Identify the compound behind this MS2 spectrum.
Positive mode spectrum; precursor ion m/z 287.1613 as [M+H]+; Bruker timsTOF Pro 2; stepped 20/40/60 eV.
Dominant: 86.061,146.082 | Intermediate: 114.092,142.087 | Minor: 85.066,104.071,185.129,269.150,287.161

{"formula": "C13H22N2O5", "smiles": "CC(C)(C)C(=O)NCC(=O)N1CCOCC1CC(=O)O"}
